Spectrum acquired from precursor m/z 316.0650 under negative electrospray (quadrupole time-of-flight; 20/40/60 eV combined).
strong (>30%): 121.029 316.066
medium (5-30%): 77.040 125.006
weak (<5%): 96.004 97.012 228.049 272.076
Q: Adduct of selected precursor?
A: [M-H]-
Q: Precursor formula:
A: C16H14NO4S-
Q: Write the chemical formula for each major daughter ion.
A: 125.006 C6H5OS-, 121.029 C7H5O2-, 77.040 C6H5-
Q: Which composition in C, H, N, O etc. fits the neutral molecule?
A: C16H15NO4S
Q: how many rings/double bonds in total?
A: 10
Q: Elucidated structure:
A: O=C(O)c1cccc(C(=O)N2CCOC(c3ccsc3)C2)c1
